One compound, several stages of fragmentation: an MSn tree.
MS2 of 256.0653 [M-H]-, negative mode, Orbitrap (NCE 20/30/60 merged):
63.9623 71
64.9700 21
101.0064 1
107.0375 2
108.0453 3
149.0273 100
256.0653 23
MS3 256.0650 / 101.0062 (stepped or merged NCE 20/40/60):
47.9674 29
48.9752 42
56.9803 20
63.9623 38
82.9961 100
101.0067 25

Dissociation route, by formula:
C11H14NO4S-, minus C7H9NO3 gives C4H5OS-
Formula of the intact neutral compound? C11H15NO4S. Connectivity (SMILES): O=S(=O)(CC1CCCO1)Nc1ccccc1O.
